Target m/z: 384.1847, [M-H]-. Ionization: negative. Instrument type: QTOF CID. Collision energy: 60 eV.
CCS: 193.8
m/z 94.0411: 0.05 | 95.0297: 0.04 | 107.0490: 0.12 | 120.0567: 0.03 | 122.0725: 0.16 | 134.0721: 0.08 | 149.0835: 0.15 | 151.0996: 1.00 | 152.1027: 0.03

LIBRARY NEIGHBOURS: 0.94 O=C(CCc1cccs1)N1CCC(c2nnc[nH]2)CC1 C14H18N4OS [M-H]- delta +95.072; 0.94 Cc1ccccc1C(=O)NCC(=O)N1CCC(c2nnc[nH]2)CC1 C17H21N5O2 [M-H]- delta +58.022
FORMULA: C20H24FN5O2
NAME: 1-[1-(4-fluorobenzoyl)piperidine-3-carbonyl]-4-(4H-1,2,4-triazol-3-yl)piperidine
SMILES: C1CC(c2nnc[nH]2)CCN1C(=O)C1CCCN(C(=O)c2ccc(F)cc2)C1
